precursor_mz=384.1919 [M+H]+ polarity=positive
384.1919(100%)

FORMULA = C21H25N3O4
INSTRUMENT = Orbitrap ID-X
COLLISION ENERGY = NCE 20
